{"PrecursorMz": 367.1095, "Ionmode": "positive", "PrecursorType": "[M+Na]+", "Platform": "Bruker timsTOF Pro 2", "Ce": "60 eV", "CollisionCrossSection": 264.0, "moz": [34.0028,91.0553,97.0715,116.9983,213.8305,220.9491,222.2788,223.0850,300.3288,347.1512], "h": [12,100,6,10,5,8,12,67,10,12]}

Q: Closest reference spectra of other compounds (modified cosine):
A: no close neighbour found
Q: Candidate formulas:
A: C18H20N2O3S (+2.4 ppm), C15H18F6O2 (-2.4 ppm), C11H23ClFN4O3P (+6.5 ppm), C23H20OS (-9.3 ppm); 81 CHNOPSFCl formulas within 10 ppm
Q: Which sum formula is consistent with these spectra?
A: C18H20N2O3S
Q: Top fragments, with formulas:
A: 91.0553 C7H7+
Q: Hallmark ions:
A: 91.0553 = benzyl/tropylium
Q: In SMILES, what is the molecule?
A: c1cccc(NS(C)(=O)=O)c1NC(=O)c1ccc2c(c1)CCCC2
Q: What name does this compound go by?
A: N-(2-methanesulfonamidophenyl)-5,6,7,8-tetrahydronaphthalene-2-carboxamide
